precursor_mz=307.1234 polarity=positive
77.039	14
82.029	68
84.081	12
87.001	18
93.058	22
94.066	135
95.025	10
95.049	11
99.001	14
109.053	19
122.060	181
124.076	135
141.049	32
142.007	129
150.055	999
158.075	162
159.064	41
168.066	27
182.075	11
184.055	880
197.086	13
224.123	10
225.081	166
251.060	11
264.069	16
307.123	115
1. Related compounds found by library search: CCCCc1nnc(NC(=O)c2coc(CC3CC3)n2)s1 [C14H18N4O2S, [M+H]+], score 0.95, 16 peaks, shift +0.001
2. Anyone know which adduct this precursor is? [M+H]+
3. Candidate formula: C14H18N4O2S
4. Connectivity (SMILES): n1c(C(=O)Nc2nnc(CC(C)C)s2)coc1CC1CC1
5. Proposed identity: 2-(cyclopropylmethyl)-N-[5-(2-methylpropyl)-1,3,4-thiadiazol-2-yl]-1,3-oxazole-4-carboxamide
6. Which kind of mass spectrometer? Bruker timsTOF Pro 2
7. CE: 40 eV
